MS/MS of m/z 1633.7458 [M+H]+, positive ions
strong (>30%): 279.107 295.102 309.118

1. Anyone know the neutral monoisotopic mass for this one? 1632.7407
2. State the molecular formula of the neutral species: C74H120O39
3. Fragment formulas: 309.118 C12H21O9+, 295.102 C11H19O9+, 279.107 C11H19O8+
4. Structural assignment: CC1OC(OC2C(OC(=O)C34CCC(C)(C)CC3C3=CCC5C6(C)CCC(OC7OC(COC8OCC(O)C(O)C8OC8OCC(O)C(O)C8O)C(O)C(O)C7O)C(C)(C)C6CCC5(C)C3(C)CC4O)OC(CO)C(O)C2O)C(OC2OC(CO)C(O)C(O)C2O)C(O)C1OC1OCC(O)C(OC2OCC(O)C(O)C2O)C1O
5. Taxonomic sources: Gleditsia sinensis
6. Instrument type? Orbitrap ID-X
7. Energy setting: NCE 20
